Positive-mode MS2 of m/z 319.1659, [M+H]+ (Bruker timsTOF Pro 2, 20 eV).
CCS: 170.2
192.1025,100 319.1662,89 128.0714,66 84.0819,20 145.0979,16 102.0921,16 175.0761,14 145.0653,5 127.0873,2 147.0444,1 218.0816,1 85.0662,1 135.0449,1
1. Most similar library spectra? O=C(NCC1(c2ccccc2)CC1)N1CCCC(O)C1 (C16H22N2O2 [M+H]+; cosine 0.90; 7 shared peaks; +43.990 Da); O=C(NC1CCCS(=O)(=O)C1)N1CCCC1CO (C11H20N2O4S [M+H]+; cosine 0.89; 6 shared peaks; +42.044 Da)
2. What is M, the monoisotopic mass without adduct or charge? 318.1580
3. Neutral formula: C17H22N2O4
4. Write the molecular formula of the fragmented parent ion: C17H23N2O4+
5. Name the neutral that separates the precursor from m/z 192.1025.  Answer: C6H9NO2
6. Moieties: alcohol, urea, benzene ring, piperidine
7. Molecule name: N-{[1-(1,3-dioxaindan-5-yl)cyclopropyl]methyl}-3-hydroxypiperidine-1-carboxamide
8. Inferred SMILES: C(=O)(NCC1(c2ccc3c(c2)OCO3)CC1)N1CCCC(O)C1
